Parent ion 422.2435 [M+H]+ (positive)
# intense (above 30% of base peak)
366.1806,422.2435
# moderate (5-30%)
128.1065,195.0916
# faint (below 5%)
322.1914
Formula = C25H31N3O3
Precursor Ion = C25H32N3O3+
Fragments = 366.1806 C21H24N3O3+; 322.1914 C20H24N3O+; 195.0916 C13H11N2+; 128.1065 C7H14NO+
Neutral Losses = C4H8 (butene) to 366.1806, C5H8O2 (a Boc group, as isobutene + CO2) to 322.1914
Smiles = CC(C)(C)OC(=O)N1CCC(C(CO)n2c(-c3ccccc3)nc3ccccc32)CC1
Instrument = Orbitrap ID-X
Collision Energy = NCE 20%
